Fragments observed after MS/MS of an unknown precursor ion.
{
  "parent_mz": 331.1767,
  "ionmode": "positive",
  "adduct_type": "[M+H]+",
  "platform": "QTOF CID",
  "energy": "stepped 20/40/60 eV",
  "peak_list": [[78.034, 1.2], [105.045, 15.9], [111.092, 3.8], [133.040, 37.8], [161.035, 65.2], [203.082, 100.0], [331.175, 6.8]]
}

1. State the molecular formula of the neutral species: C17H22N4O3
2. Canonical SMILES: CC(C)n1c(=O)[nH]c2ccc(C(=O)NC3CCC(C(N)=O)C3)cc21
